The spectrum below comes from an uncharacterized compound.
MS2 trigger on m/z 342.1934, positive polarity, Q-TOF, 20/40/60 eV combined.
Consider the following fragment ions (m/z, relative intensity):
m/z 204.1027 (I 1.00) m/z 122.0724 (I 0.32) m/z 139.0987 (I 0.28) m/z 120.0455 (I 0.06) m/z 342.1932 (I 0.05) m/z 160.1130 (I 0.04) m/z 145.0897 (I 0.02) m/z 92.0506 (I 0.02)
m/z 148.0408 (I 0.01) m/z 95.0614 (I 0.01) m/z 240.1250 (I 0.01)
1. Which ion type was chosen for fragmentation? [M+H]+
2. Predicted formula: C18H23N5O2
3. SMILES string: CC(C)(C)C(=O)Nc1ccccc1C(=O)NCCNc1ncccn1
